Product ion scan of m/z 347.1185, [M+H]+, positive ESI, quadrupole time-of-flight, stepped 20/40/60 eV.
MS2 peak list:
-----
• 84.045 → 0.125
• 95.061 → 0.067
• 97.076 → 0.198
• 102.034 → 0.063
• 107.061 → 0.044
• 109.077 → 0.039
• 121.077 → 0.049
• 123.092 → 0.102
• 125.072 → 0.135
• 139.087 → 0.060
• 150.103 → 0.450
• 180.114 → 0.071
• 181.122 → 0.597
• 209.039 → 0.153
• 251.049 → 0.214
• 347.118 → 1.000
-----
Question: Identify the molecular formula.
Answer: C16H18N4O3S
Question: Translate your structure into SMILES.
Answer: CCn1cc(C2CN(S(=O)(=O)c3ccccc3C#N)CCO2)cn1
